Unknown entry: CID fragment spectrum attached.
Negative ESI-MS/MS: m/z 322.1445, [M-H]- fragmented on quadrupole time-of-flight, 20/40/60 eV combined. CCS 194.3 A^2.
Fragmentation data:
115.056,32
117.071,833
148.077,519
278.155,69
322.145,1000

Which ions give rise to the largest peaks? 278.155 C19H20NO-; 148.077 C9H10NO-; 117.071 C9H9-. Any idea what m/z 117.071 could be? C9H9-. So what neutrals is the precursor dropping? CO2 (carbon dioxide) to 278.155. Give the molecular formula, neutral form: C20H21NO3. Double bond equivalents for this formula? 11. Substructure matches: carboxylic acid; amide; benzene ring; pyrrolidine. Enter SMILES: Cc1cccc(C(=O)N2CC(C(=O)O)C(c3ccccc3)C2)c1C.
